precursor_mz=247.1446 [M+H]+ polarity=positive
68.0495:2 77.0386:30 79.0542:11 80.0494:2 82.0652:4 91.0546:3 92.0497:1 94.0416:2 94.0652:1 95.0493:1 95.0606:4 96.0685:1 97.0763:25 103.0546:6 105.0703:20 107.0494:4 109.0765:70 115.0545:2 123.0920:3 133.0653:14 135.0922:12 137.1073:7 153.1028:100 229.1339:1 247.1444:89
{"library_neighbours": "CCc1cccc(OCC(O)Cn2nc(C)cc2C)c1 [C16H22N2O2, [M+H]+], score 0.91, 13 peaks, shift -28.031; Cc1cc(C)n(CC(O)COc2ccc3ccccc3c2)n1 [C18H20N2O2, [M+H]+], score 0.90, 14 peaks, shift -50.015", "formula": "C14H18N2O2", "diagnostic_ions": "77.0386 = phenyl", "smiles": "Cc1cc(C)n(CC(O)COc2ccccc2)n1", "name": "1-(3,5-dimethyl-1H-pyrazol-1-yl)-3-phenoxypropan-2-ol", "instrument": "Bruker timsTOF Pro 2", "collision_energy": "stepped 20/40/60 eV", "ccs": "156.7"}
